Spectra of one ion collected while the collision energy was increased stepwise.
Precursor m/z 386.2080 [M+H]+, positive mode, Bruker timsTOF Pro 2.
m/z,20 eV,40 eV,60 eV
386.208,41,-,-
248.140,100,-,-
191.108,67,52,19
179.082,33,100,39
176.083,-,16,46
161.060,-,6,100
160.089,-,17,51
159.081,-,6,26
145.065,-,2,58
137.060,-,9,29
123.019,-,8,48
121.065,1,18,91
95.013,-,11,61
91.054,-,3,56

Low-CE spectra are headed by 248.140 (C13H18N3O2+); high-CE spectra are headed by 161.060 (C10H9O2+).
FRAGMENTS: 248.140 C13H18N3O2+; 191.108 C12H15O2+; 179.082 C9H11N2O2+; 176.083 C9H10N3O+; 161.060 C10H9O2+; 160.089 C9H10N3+; 159.081 C11H11O+; 145.065 C10H9O+
FORMULA: C21H27N3O4
SMILES: CCCCn1nc(C(=O)N2CCCC2c2cc(OC)ccc2OC)ccc1=O
